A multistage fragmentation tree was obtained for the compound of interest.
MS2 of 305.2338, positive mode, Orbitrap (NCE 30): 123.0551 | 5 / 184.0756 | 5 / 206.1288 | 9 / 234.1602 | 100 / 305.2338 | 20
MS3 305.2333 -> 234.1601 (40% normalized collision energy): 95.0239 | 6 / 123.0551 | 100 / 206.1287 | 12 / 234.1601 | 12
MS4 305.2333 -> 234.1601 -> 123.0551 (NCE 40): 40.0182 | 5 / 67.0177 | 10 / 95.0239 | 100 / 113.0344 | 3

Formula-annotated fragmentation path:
C17H29N4O+ -(C4H9N)-> C13H20N3O+ -(C7H13N)-> C6H7N2O+
Which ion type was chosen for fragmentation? [M+H]+
MolecularFormula: C17H28N4O
Name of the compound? 1-(1-ETHYL-1H-PYRAZOLE-5-CARBONYL)-2-[2-(PYRROLIDIN-1-YL)ETHYL]PIPERIDINE
Which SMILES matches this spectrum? n1ccc(C(=O)N2CCCCC2CCN2CCCC2)n1CC
